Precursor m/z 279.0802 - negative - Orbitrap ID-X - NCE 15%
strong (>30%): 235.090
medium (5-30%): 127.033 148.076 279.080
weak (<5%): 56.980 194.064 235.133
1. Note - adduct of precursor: [M-H]-
2. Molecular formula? C13H16N2O3S
3. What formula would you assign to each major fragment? 235.090 C12H15N2OS-, 127.033 C5H7N2S-
4. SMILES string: C1C=CCCC1C(=O)NCCc1nc(C(=O)O)cs1
